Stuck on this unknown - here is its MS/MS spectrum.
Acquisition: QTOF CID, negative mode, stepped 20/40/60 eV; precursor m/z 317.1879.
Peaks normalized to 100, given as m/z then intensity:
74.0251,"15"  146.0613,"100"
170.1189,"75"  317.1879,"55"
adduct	[M-H]-
formula	C18H26N2O3
smiles	CC1CCCCC1OCC(=O)NC(Cc1ccccc1)C(N)=O
